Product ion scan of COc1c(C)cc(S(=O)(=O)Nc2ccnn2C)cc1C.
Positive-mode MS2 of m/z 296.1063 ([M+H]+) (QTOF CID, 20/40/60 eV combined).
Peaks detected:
296.1072(999);
96.0562(619);
105.0704(119);
160.0183(77);
77.0395(53);
199.0430(50);
79.0551(47);
69.0457(46)
Ion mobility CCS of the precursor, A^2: 170.6
